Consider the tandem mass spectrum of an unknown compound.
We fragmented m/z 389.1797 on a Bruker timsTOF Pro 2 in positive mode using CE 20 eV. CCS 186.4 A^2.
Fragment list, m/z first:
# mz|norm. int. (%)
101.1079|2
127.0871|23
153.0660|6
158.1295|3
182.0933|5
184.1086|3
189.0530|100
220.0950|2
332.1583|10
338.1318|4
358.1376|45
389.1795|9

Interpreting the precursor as [M+H]+ gives M = 389.1797 - 1.0073, i.e. 388.1724 Da.
Mass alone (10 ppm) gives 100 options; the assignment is C17H23F3N4O3, error +0.5 ppm, RDBE 7.
Formulas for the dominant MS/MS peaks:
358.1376 C16H19F3N3O3+, loss of methylamine (CH5N)
338.1318 C16H18F2N3O3+, loss of CH6FN
332.1583 C15H21F3N3O2+, loss of C2H3NO
189.0530 C9H8F3O+, loss of C8H16N4O2
153.0660 C7H9N2O2+, loss of C10H15F3N2O
127.0871 C6H11N2O+, loss of C11H13F3N2O2
So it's CNC(=O)NC1CCN(C(=O)NCc2ccc(OC)cc2C(F)(F)F)CC1, which fits C17H23F3N4O3.
